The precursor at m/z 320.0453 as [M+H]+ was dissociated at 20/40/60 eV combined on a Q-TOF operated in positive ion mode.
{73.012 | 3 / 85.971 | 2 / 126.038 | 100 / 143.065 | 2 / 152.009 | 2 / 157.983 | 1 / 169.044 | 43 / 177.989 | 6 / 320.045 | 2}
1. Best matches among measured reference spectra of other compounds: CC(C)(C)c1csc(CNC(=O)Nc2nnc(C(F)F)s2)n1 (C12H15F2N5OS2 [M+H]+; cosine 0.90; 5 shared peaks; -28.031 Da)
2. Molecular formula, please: C10H11F2N5OS2
3. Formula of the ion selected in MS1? C10H12F2N5OS2+
4. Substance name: 3-[5-(difluoromethyl)-1,3,4-thiadiazol-2-yl]-1-[1-(4-methyl-1,3-thiazol-2-yl)ethyl]urea
5. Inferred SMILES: Cc1csc(C(C)NC(=O)Nc2nnc(C(F)F)s2)n1
